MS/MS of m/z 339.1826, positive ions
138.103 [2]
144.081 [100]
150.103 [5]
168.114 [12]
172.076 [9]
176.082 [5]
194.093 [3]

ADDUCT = [M+H]+
NEUTRAL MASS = 338.1743
CANDIDATE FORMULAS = C11H24ClFN8O (+2.2 ppm), C19H22N4O2 (+3.1 ppm), C11H23F5N4O2 (+3.6 ppm), C16H26N4O2S (-6.9 ppm); 36 CHNOPSFCl formulas within 10 ppm
FORMULA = C19H22N4O2
FRAGMENTS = 172.076 C11H10NO+, 168.114 C8H14N3O+, 144.081 C10H10N+
SMILES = Cn1cc(CC(=O)Nc2cc(C3CCOCC3)[nH]n2)c2ccccc21
INSTRUMENT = Bruker timsTOF Pro 2
COLLISION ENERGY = 40 eV
CCS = 188.8
